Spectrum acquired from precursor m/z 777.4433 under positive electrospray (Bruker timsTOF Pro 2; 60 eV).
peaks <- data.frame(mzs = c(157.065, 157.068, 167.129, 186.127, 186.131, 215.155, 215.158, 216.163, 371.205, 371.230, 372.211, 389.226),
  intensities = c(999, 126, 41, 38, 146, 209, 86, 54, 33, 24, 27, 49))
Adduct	[2M+H]+
Formula	C22H29FN2O3
Precursor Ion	C44H59F2N4O6+
Fragments	216.163 C11H21FN2O+, 215.155 C11H20FN2O+, 186.127 C13H16N+, 157.065 C11H9O+
Smiles	CC(C)C(F)C(=O)NCC1(O)CCN(C(=O)c2ccc3c(c2)CCC=C3)CC1
